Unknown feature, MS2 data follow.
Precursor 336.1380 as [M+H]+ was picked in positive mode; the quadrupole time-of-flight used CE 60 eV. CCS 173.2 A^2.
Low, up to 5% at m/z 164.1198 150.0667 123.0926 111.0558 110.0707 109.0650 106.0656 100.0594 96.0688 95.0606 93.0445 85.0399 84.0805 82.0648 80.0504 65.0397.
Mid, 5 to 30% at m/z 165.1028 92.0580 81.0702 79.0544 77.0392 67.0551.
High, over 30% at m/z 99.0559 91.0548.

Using [M+H]+, the arithmetic 336.1380 - 1.0073 gives 335.1307 Da for M.
Of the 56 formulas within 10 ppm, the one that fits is C16H21N3O3S (+1.1 ppm, RDBE 8).
Taking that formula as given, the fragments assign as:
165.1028 C9H13N2O+, loss of C7H9NO2S
111.0558 C5H7N2O+, loss of C11H15NO2S
99.0559 C4H7N2O+, loss of C12H15NO2S
91.0548 C7H7+, loss of C9H15N3O3S
81.0702 C6H9+, loss of C10H13N3O3S
80.0504 C5H6N+, loss of C11H16N2O3S
79.0544 C6H7+, loss of C10H15N3O3S
77.0392 C6H5+, loss of C10H17N3O3S; phenyl
67.0551 C5H7+, loss of C11H15N3O3S
We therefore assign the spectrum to Cc1nnc(CC2CCC(NS(=O)(=O)c3ccccc3C)C2)o1, a compound of formula C16H21N3O3S.
